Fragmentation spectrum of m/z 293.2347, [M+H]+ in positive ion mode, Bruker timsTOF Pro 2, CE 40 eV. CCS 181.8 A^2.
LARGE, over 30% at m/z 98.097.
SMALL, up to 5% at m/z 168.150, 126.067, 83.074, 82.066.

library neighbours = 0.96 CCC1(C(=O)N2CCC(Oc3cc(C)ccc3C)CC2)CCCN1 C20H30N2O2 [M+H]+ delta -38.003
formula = C16H28N4O
fragments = 168.150 C9H18N3+, 98.097 C6H12N+
smiles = CCC1(C(=O)Nc2cnn(CCC(C)C)c2C)CCCN1
name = 2-ethyl-N-[5-methyl-1-(3-methylbutyl)-1H-pyrazol-4-yl]pyrrolidine-2-carboxamide
